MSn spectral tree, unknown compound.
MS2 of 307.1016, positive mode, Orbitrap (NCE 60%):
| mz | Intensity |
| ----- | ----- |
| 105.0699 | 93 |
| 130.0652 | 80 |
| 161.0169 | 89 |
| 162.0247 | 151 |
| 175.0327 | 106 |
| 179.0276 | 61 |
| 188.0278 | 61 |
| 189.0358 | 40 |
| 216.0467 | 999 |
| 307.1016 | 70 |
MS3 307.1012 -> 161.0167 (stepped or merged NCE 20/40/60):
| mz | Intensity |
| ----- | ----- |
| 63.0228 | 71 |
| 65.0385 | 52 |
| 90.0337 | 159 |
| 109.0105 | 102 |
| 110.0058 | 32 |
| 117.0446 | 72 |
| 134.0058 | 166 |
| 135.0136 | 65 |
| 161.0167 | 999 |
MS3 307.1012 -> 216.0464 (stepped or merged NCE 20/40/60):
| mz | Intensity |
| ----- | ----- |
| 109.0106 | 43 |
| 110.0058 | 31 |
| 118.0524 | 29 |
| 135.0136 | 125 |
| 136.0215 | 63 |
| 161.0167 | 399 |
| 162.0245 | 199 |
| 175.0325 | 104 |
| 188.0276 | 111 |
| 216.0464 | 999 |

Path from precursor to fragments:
C17H15N4S+ -(C7H7)-> C10H8N4S+
How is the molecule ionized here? [M+H]+. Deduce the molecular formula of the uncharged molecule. C17H14N4S. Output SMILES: c1ccc(CCc2nc3nccc(-c4ccsc4)n3n2)cc1. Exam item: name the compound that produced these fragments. EiM08-30574.
